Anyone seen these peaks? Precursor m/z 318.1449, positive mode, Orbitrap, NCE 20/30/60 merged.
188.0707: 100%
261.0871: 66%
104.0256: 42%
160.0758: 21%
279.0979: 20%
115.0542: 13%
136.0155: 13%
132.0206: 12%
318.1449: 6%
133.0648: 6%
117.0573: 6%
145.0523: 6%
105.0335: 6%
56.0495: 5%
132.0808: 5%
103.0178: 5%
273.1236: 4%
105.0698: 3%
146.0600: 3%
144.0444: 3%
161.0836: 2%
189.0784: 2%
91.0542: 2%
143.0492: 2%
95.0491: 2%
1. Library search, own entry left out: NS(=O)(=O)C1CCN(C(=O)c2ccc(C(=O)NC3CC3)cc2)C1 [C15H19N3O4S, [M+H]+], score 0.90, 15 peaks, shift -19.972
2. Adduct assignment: [M+H]+
3. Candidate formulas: C16H19N3O4 (+0.2 ppm), C8H21ClFN7O3 (-0.7 ppm), C10H25Cl2N5O2 (-2.9 ppm), C12H26F2NO2PS (-4.3 ppm), C13H26ClF2NOS (-4.9 ppm); 20 CHNOPSFCl formulas within 5 ppm
4. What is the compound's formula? C16H19N3O4
5. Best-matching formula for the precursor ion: C16H20N3O4+
6. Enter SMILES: NC(=O)C1CN(C(=O)c2ccc(C(=O)NC3CC3)cc2)CCO1
